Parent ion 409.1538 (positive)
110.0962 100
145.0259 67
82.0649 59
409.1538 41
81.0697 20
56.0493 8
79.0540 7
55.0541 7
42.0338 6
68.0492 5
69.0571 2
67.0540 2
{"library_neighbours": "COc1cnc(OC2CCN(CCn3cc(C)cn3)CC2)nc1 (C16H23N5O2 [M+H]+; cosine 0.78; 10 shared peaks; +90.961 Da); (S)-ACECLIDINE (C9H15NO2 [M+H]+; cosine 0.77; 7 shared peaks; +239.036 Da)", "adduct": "[M+H]+", "candidate_formulas": "C21H20F4N2O2 (+1.1 ppm), C14H27ClF2N2O7 (-2.4 ppm), C24H19F3N2O (+3.9 ppm); 87 CHNOPSFCl formulas within 5 ppm", "formula": "C21H20F4N2O2", "rdbe": "11", "groups": "tertiary amine; carbamate; benzene ring; piperidine; aryl fluoride", "smiles": "O=C(OC1CN2CCC1CC2)N(Cc1cc(F)c(F)c(F)c1)c1cccc(F)c1", "name": "Tarafenacin", "instrument": "Orbitrap ID-X", "collision_energy": "NCE 20/45/60 merged"}
